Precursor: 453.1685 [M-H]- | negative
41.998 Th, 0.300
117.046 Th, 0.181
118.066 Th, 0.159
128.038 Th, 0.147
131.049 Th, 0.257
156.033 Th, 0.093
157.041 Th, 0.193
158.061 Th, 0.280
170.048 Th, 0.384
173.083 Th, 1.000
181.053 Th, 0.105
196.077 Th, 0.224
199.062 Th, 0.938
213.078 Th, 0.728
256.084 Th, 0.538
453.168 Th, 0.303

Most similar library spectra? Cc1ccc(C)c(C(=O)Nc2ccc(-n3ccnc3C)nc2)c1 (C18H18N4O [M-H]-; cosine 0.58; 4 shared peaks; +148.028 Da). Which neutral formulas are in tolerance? C25H22N6O3 (+1.0 ppm), C14H25ClF2N10O3 (-2.2 ppm), C15H28F5N4O4P (-2.3 ppm), C18H30F3N4O2PS (-4.7 ppm), C14H24F2N8O7 (+4.8 ppm); 120 CHNOPSFCl formulas within 5 ppm. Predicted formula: C25H22N6O3. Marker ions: 41.998 = cyanate. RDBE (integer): 18. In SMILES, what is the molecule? Cc1nc(-c2ccc(NC(=O)CN3C(=O)NC(C)(c4ccc5ccccc5c4)C3=O)cc2)n[nH]1. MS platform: Orbitrap ID-X, MSn scans merged into one pseudo-MS2. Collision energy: NCE 20/40/45/60 merged.
